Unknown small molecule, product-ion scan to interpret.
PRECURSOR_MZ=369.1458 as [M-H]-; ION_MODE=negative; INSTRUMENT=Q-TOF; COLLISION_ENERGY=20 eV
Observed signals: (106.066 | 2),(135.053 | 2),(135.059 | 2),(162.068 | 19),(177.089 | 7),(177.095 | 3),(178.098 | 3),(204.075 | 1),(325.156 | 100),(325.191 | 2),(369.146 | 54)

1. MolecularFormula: C20H22N2O5
2. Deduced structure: COc1cc2c(cc1OC)C(CC(=O)O)N(C(=O)c1cccc(C)n1)CC2
3. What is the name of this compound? 2-[6,7-dimethoxy-2-(6-methylpyridine-2-carbonyl)-1,2,3,4-tetrahydroisoquinolin-1-yl]acetic acid
